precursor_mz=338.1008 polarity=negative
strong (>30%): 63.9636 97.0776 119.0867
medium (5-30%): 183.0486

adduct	[M-H]-
formula	C15H21N3O2S2
fragments	183.0486 C9H11O2S-; 119.0867 C9H11-; 63.9636 O2S-
smiles	C(c1c(C)cccc1C)S(=O)(=O)c1nnc(NCC(C)C)s1
name	5-[(2,6-dimethylphenyl)methanesulfonyl]-N-(2-methylpropyl)-1,3,4-thiadiazol-2-amine
instrument	Bruker timsTOF Pro 2
collision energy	40 eV
ccs	182.0
